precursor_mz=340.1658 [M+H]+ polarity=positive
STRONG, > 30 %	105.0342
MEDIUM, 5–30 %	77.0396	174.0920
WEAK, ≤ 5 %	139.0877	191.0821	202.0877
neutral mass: 339.1583
formula: C19H21N3O3
precursor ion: C19H22N3O3+
smiles: c1ccccc1C(=O)N1CCCC1C(=O)N(C)c1cc(OC)ccn1
instrument: Bruker timsTOF Pro 2
collision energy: 40 eV
ccs: 181.8
